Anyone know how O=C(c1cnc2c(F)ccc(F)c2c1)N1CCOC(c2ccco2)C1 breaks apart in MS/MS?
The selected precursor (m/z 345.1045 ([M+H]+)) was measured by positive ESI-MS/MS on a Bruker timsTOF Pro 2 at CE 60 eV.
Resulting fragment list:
164.031	100
166.047	79
146.041	58
194.042	42
126.035	32
144.025	20
154.041	13
172.031	6
174.047	6
119.030	6
99.024	5
192.026	4
124.019	3
179.054	3
100.019	3
158.041	2
CCS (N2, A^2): 175.1
